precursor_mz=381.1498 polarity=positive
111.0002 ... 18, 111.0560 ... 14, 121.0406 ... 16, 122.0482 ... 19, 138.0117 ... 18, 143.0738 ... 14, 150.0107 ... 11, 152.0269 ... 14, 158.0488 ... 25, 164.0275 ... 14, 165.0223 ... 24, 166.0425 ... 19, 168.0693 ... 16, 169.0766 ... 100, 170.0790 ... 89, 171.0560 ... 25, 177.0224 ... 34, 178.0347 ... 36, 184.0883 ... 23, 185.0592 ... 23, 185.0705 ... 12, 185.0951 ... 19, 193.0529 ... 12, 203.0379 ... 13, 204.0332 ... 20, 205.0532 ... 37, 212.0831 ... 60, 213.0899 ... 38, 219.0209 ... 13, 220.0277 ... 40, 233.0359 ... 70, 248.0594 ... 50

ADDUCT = [M+H]+
CANDIDATE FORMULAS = C17H29ClO5S (+0.3 ppm), C16H27ClFN2O3P (-1.7 ppm), C18H22ClFN4O2 (+2.6 ppm), C13H20ClF3N8 (-6.9 ppm), C9H21F4N8O2P (-9.5 ppm); 119 CHNOPSFCl formulas within 10 ppm
FORMULA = C18H22ClFN4O2
GROUPS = urea, benzene ring, pyrazole, aryl chloride
SMILES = CCc1c(NC(=O)N2CCCOC(CF)C2)cnn1-c1ccc(Cl)cc1
INSTRUMENT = Bruker timsTOF Pro 2
COLLISION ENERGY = 60 eV
CCS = 190.7
